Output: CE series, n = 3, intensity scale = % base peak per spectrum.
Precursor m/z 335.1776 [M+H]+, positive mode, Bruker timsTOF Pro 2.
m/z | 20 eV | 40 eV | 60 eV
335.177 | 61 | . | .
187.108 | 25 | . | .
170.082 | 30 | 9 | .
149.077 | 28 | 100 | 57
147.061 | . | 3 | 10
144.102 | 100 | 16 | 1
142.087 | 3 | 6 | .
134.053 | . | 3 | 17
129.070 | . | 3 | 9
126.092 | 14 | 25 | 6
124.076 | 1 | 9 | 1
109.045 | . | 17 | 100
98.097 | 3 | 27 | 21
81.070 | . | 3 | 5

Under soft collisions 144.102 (C7H14NO2+) leads; under hard collisions 109.045 (C7H6F+) leads.
- Give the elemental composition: C18H23FN2O3
- Propose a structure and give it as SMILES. CC1CN(C(=O)NC2CCCc3c(F)cccc32)CCC1C(=O)O
